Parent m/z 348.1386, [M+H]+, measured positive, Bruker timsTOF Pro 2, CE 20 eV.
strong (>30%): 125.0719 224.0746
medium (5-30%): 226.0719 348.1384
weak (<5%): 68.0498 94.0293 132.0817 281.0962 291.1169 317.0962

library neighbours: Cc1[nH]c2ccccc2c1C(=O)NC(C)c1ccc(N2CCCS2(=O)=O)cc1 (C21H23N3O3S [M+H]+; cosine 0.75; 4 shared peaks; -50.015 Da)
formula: C17H21N3O3S
fragments: 224.0746 C11H14NO2S+, 132.0817 C9H10N+, 125.0719 C6H9N2O+
smiles: CC(c1cccc(N2CCCS2(=O)=O)c1)N(C)C(=O)c1ccc[nH]1
